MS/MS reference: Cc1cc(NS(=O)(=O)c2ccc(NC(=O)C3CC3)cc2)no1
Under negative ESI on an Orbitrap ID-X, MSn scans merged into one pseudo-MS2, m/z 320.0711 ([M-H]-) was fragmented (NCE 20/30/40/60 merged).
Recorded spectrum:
320.0702 152 C14H14N3O4S-
224.0384 641 C10H10NO3S-
176.0716 67
160.0766 999 C10H10NO-
107.0377 50
92.0506 337 C6H6N-
63.9624 61 O2S-
